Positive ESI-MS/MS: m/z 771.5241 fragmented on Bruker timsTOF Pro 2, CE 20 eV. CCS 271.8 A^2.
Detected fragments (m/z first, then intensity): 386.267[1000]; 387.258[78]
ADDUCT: [2M+H]+
FORMULA: C20H31N7O
FRAGMENTS: 386.267 C20H32N7O+
